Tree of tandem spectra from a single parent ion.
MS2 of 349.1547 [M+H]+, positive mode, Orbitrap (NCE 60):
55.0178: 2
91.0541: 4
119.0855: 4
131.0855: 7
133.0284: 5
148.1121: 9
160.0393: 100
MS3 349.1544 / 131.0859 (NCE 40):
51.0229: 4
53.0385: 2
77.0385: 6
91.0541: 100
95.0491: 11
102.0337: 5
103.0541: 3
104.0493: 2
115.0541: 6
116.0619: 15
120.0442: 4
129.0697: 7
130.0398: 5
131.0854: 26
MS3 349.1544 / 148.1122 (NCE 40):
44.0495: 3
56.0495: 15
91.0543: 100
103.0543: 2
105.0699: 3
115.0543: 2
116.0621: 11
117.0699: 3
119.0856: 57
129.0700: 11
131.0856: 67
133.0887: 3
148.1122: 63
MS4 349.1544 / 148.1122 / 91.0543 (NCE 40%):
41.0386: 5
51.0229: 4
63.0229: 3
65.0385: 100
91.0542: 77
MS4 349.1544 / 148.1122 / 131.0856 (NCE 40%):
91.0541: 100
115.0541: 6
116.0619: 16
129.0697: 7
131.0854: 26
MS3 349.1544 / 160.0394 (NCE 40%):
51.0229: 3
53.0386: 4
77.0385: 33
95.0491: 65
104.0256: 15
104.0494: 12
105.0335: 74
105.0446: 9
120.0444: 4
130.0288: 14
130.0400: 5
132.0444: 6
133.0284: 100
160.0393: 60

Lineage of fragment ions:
C21H21N2O3+, minus C11H10N2O3 gives C10H11+
C21H21N2O3+, minus C11H7NO3 gives C10H14N+, minus C3H7N gives C7H7+
C21H21N2O3+, minus C11H7NO3 gives C10H14N+, minus H3N gives C10H11+
C21H21N2O3+, minus C12H15NO gives C9H6NO2+
{"formula": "C21H20N2O3", "smiles": "CC1CN(C(=O)CCN2C(=O)c3ccccc3C2=O)Cc2ccccc21"}
